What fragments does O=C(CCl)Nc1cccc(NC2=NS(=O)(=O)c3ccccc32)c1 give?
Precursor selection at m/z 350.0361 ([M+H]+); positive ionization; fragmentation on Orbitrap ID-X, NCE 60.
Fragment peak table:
48.9840 16
80.0493 41
90.0337 16
104.0495 16
107.0602 30
108.0681 29
147.0553 24
148.0631 20
166.0652 69
182.0841 30
192.0682 65
193.0761 100
209.0950 34
210.1028 32
211.0869 20
256.0301 22
